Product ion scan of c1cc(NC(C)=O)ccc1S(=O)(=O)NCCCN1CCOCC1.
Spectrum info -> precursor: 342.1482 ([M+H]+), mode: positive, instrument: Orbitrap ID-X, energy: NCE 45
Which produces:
- ++, 5-30%: 108.044 128.107 [C7H14NO+] 134.060 [C8H8NO+] 227.049 [C9H11N2O3S+] 255.080 [C11H15N2O3S+] 342.148 [C15H24N3O4S+]
- +++, above 30% of base peak: 100.076 [C5H10NO+] 198.022 [C8H8NO3S+]
